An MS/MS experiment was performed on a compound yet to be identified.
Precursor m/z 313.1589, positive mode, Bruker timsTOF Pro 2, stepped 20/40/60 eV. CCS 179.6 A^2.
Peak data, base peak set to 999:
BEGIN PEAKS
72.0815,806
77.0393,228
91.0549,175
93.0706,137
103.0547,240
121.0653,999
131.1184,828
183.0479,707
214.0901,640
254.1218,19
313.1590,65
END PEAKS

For [M+H]+ the neutral molecule weighs 313.1589 - 1.0073 = 312.1516.
Mass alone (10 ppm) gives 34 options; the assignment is C15H24N2O3S, error +2.8 ppm, RDBE 5.
Main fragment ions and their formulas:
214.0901 C10H16NO2S+, loss of C5H9NO
183.0479 C9H11O2S+, loss of C6H14N2O
131.1184 C6H15N2O+, loss of C9H10O2S
121.0653 C8H9O+, loss of C7H16N2O2S
103.0547 C8H7+, loss of C7H18N2O3S
77.0393 C6H5+, loss of C9H20N2O3S; phenyl
72.0815 C4H10N+, loss of C11H15NO3S
Fragmentation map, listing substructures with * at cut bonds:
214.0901 *N(C)C(C)c1ccc(S(C)(=O)=O)cc1
183.0479 *C(C)c1ccc(S(C)(=O)=O)cc1
131.1184 *N(C)C(=O)C(N)CCC
103.0547 *c1ccc(C(*)C)cc1
Best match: CCCC(N)C(=O)N(C)C(C)c1ccc(S(C)(=O)=O)cc1 [C15H24N2O3S]
The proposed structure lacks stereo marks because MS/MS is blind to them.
